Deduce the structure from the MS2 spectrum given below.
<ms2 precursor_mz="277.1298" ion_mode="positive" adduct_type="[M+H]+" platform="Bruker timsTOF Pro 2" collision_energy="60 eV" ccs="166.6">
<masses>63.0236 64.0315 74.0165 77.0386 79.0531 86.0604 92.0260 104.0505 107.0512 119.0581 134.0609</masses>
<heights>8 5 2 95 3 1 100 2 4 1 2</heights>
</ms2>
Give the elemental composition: C13H16N4O3. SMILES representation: COc1cccc(-c2noc(NCC(=O)NCC)n2)c1.
